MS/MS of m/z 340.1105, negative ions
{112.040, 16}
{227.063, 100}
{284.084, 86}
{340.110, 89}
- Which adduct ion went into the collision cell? [M-H]-
- Neutral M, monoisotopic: 341.1176
- Provide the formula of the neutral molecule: C18H16FN3O3
- Formula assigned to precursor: C18H15FN3O3-
- What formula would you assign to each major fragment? 284.084 C15H11FN3O2-, 227.063 C13H8FN2O-, 112.040 C5H6NO2-
- List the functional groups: amide; benzene ring; aryl fluoride
- Enter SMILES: c1cc(F)ccc1-c1nc2ccc(NC(=O)CNC(=O)CC)cc2o1
- Instrument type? Bruker timsTOF Pro 2
- CE: 20 eV
- Collision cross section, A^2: 197.2
